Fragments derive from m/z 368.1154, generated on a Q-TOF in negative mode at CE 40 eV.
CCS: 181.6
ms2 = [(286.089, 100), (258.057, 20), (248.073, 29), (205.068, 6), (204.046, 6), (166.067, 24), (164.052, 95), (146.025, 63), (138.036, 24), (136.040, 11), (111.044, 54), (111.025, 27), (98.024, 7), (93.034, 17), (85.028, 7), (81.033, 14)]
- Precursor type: [M+HCOO]-
- State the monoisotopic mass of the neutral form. 323.1169
- Formula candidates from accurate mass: C12H14F5N5 (+0.8 ppm), C16H18FNO5 (+0.9 ppm), C13H18N5O3P (+7.6 ppm), C12H19F6NS (+9.2 ppm); 51 CHNOPSFCl formulas within 10 ppm
- Neutral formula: C16H18FNO5
- Which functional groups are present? amide; alcohol; benzene ring; aryl fluoride
- 2D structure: O=C(NC1CCOc2ccc(F)cc21)C1=CC(O)C(O)C(O)C1
